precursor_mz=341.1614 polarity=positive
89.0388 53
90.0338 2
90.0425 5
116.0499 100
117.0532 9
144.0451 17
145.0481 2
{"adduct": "[M+H]+", "formula": "C18H20N4O3", "fragments": "144.0451 C9H6NO+, 116.0499 C8H6N+, 89.0388 C7H5+", "smiles": "O=C(NC(c1nc(C)no1)C1CCOCC1)c1ccc(C#N)cc1C", "instrument": "Bruker timsTOF Pro 2", "collision_energy": "60 eV", "ccs": "185.4"}
